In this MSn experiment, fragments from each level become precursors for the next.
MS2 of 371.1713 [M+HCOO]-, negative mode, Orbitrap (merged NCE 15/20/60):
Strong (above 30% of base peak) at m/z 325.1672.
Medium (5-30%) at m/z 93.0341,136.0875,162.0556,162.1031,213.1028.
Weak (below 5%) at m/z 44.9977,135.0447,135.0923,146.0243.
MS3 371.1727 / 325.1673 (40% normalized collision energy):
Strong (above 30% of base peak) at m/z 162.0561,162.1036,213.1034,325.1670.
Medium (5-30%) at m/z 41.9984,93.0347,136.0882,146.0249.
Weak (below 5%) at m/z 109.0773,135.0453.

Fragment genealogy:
C19H23N4O4-, minus CH2O2 gives C18H21N4O2-
- MolecularFormula: C18H22N4O2
- Canonical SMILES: CC(C)c1nccc(N2CCN(C(=O)c3cccc(O)c3)CC2)n1
